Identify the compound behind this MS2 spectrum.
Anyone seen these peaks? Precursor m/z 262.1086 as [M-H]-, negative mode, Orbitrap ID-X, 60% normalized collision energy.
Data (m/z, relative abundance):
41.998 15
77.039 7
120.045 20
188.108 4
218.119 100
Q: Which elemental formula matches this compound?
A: C14H17NO4
Q: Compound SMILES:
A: CC1(C)OCCC1NC(=O)c1ccc(C(=O)O)cc1
